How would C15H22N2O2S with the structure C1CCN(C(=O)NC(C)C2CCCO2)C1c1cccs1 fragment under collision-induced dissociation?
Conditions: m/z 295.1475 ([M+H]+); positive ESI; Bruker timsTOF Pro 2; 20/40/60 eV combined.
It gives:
mz: [295.148, 180.049, 154.069, 137.042, 135.027, 122.019, 116.107, 109.011, 103.054, 99.080, 97.011, 93.070, 91.054, 77.038, 70.065]
int: [61, 58, 4, 100, 13, 5, 16, 4, 24, 8, 49, 4, 9, 6, 53]
assignment: ["C15H23N2O2S+", "C9H10NOS+", "C8H12NS+", "C8H9S+", "C8H7S+", "C7H6S+", "C6H14NO+", "C6H5S+", null, "C6H11O+", "C5H5S+", null, null, null, "C4H8N+"]
